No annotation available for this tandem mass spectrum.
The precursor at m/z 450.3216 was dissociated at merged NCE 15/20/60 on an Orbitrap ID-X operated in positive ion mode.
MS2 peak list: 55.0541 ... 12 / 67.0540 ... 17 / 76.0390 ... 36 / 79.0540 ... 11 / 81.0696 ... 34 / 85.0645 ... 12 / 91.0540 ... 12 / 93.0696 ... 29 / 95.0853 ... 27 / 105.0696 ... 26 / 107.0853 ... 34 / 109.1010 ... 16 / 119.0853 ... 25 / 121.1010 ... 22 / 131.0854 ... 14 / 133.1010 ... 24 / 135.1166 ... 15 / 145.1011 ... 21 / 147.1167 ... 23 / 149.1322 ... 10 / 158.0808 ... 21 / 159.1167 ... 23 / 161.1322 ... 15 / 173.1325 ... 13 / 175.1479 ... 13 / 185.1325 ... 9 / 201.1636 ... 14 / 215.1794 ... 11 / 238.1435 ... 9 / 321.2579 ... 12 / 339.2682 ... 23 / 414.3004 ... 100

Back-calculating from [M+H]+, 450.3216 - 1.0073 yields a neutral mass of 449.3143 Da.
With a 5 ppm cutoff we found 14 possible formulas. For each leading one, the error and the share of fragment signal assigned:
C26H43NO5 +0.4 ppm, 80%
C27H39N5O -2.5 ppm, 76%
C27H44FNOS +3.5 ppm, 74%
Checked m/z 76.0390 again - fits C2H6NO2+ under C26H43NO5, nothing fits under C27H39N5O.
Highest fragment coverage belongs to C26H43NO5, which deviates by +0.4 ppm and has RDBE 6.
The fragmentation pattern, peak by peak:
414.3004 C26H40NO3+, loss of two waters (H4O2)
107.0853 C8H11+, loss of C18H33NO5
105.0696 C8H9+, loss of C18H35NO5
95.0853 C7H11+, loss of C19H33NO5
93.0696 C7H9+, loss of C19H35NO5
81.0696 C6H9+, loss of C20H35NO5
76.0390 C2H6NO2+, loss of C24H38O3
Pieces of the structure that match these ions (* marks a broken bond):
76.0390 *NCC(=O)O
Into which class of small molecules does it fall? Bile acids, alcohols and derivatives
Genus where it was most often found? Homo
Correct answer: CC(CCC(=O)NCC(=O)O)C1CCC2C3C(O)CC4CC(O)CCC4(C)C3CCC12C with formula C26H43NO5
